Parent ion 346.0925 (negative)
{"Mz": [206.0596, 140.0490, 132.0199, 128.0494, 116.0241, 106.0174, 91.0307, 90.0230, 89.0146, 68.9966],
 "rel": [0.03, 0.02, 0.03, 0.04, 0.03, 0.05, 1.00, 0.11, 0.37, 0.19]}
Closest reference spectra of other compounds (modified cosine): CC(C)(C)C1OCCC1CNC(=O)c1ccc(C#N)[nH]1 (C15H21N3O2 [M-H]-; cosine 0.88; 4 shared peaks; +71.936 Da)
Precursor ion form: [M-H]-
What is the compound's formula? C16H12F3N5O
Formula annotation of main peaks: 128.0494 C9H6N-; 68.9966 CF3-
Structure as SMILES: O=C(NC1(C(F)(F)F)CCc2ccccc21)c1ccn2nnnc2c1
Give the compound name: N-[1-(trifluoromethyl)-2,3-dihydro-1H-inden-1-yl]-[1,2,3,4]tetrazolo[1,5-a]pyridine-7-carboxamide
Instrument: Bruker timsTOF Pro 2
Energy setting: 60 eV
CCS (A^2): 173.7
